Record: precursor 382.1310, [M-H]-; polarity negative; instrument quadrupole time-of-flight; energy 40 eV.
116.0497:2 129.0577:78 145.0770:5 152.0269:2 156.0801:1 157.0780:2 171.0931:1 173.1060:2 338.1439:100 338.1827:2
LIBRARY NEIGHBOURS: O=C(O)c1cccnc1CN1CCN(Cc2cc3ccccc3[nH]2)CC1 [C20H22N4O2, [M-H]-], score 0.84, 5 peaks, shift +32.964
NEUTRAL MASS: 383.1401
CANDIDATE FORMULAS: C16H23Cl2N7 (-2.4 ppm), C11H19F6N5O3 (-2.4 ppm), C21H22ClN3O2 (-4.6 ppm), C18H25NO6S (-5.2 ppm), C19H27ClNO3P (-9.0 ppm); 101 CHNOPSFCl formulas within 10 ppm
FORMULA: C21H22ClN3O2
FRAGMENTS: 338.1439 C20H21ClN3-; 145.0770 C9H9N2-; 129.0577 C9H7N-
RDBE: 12
SMILES: O=C(O)c1ccc(CN2CCN(Cc3cc4ccccc4[nH]3)CC2)cc1Cl
